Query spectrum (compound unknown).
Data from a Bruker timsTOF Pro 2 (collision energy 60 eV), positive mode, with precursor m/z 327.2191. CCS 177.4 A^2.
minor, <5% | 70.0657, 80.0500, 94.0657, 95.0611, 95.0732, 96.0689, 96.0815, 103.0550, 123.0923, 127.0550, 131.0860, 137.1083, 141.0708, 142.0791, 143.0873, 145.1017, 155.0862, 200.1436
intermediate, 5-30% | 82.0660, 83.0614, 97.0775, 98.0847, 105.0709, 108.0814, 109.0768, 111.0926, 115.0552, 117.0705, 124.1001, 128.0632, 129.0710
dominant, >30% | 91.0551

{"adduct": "[M+H]+", "formula": "C19H26N4O", "smiles": "Cc1noc(C2CN(CCC3CC3c3ccccc3)CCN2C)n1"}
